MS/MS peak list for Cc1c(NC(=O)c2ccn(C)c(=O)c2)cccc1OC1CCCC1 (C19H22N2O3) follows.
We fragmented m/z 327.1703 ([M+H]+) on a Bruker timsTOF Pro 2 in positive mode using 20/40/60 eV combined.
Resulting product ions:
Strong (> 30 %):
259.1082 [C14H15N2O3+],327.1705 [C19H23N2O3+]
Medium (5–30 %):
80.0498 [C5H6N+],108.0449 [C6H6NO+],109.0528 [C6H7NO+],136.0398 [C7H6NO2+],231.1127 [C13H15N2O2+],241.0979 [C14H13N2O2+]
